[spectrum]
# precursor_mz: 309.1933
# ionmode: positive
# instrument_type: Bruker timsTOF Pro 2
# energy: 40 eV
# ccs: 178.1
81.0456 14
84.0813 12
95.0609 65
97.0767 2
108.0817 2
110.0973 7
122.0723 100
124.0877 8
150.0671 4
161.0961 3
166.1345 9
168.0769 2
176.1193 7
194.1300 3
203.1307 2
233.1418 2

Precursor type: [M+H]+
Report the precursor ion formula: C15H25N4O3+
Anyone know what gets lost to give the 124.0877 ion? C9H15NO3
Candidate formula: C15H24N4O3
Anyone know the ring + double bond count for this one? 6
What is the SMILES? CNc1nc(C)cc(C(=O)N2CC(COC)OC(C)(C)C2)n1
